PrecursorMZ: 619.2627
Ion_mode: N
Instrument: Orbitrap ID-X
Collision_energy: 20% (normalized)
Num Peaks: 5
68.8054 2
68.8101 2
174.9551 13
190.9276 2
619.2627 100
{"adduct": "[M-H]-", "formula": "C33H35F3N6O3"}
